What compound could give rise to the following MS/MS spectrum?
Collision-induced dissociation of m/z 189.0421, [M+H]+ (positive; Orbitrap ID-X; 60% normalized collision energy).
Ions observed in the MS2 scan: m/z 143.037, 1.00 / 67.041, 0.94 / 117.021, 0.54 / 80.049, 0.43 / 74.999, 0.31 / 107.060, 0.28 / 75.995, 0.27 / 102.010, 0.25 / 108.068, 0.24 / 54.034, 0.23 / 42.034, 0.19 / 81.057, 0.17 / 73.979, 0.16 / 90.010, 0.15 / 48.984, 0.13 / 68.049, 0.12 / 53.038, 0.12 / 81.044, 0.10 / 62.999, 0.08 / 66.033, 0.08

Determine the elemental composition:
C7H9ClN2O2
Please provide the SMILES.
Cc1nn(C(C)C(=O)O)cc1Cl
Identify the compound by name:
2-(4-chloro-3-methyl-1H-pyrazol-1-yl)propanoic acid
